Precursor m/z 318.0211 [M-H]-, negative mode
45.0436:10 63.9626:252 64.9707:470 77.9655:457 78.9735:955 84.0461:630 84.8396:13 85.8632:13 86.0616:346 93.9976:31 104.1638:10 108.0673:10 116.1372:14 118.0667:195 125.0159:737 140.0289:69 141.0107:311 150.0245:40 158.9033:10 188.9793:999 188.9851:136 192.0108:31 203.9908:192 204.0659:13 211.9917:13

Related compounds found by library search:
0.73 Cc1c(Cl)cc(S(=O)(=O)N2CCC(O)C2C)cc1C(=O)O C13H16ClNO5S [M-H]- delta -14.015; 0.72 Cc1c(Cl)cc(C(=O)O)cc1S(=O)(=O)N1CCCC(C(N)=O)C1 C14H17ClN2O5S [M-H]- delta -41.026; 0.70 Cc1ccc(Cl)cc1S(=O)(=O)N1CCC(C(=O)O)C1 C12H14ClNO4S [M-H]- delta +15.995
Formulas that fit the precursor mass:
C12H14ClNO5S (+0.8 ppm), C10H16ClF2NO2S2 (+1.5 ppm), C8H12F3N3O3S2 (+3.6 ppm), C8H5ClF3N9 (-7.8 ppm); 82 CHNOPSFCl formulas within 10 ppm
What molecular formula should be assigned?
C12H14ClNO5S
Deduce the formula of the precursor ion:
C12H13ClNO5S-
Give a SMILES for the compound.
Cc1c(Cl)cc(C(=O)O)cc1S(=O)(=O)N1CCC1CO
Which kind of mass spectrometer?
Bruker timsTOF Pro 2
CE:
60 eV
CCS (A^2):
165.1
